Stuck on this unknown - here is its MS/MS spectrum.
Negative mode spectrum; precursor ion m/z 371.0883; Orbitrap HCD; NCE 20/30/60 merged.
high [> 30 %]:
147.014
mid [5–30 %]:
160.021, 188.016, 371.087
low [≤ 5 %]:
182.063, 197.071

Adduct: [M-H]-
Formula: C19H20N2O2S2
Smiles: O=C(CSc1c[nH]c2ccccc12)N1CCSC(c2ccco2)CC1
